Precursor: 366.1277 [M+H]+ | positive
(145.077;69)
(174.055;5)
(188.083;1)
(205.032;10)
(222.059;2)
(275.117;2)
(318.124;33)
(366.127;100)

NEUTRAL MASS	365.1198
FORMULA	C20H19N3O2S
FRAGMENTS	318.124 C19H16N3O2+; 205.032 C11H9O2S+; 145.077 C9H9N2+
SMILES	CSCc1c(C(=O)NC(C)c2nc3ccccc3[nH]2)oc2ccccc12
NAME	N-[1-(1H-1,3-benzodiazol-2-yl)ethyl]-3-[(methylsulfanyl)methyl]-1-benzofuran-2-carboxamide
INSTRUMENT	Bruker timsTOF Pro 2
COLLISION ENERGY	20 eV
CCS	191.1
